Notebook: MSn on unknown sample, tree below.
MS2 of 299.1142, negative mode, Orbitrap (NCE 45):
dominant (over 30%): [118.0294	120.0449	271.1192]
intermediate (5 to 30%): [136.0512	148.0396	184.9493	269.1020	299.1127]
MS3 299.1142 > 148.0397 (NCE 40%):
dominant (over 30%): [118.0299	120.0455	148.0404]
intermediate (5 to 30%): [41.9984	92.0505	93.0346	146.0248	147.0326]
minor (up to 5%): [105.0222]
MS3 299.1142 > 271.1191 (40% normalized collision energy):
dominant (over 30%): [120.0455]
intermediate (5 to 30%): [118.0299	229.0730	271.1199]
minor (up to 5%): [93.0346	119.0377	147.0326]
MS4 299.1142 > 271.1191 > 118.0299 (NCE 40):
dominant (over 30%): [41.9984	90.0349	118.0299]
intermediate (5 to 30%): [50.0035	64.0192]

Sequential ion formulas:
C15H15N4O3- -(C7H9N3O)-> C8H6NO2-
C15H15N4O3- -(CO)-> C14H15N4O2- -(C7H11N3O)-> C7H4NO-
Question: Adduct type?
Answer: [M-H]-
Question: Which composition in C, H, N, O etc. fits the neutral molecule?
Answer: C15H16N4O3
Question: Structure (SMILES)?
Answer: CC(C)n1cc(NC(=O)c2ccc3c(c2)NC(=O)CO3)cn1
